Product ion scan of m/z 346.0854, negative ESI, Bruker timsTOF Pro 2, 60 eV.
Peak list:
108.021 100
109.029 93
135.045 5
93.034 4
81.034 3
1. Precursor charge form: [M-H]-
2. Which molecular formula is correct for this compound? C18H18ClNO4
3. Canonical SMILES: CN(Cc1c(Cl)cccc1C(=O)O)CC1COc2ccccc2O1
